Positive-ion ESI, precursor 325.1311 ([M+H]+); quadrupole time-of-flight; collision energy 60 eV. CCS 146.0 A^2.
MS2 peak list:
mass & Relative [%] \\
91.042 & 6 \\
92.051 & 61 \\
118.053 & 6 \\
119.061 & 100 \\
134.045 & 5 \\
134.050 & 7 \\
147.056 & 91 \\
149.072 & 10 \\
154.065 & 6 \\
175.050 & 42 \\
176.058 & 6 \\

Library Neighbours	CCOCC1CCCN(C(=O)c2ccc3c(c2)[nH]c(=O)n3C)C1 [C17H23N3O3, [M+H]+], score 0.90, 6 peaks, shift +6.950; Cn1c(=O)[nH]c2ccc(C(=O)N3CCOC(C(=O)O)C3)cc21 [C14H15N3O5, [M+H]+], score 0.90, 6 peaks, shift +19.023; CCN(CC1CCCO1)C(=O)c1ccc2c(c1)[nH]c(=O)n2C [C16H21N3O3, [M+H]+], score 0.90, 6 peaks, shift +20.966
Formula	C17H16N4O3
Precursor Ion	C17H17N4O3+
Fragments	176.058 C9H8N2O2+; 175.050 C9H7N2O2+; 149.072 C8H9N2O+; 147.056 C8H7N2O+; 119.061 C7H7N2+; 118.053 C7H6N2+; 92.051 C6H6N+; 91.042 C6H5N+
Smiles	C(C)(=O)Nc1cccc(NC(=O)c2ccc3c(c2)[nH]c(=O)n3C)c1
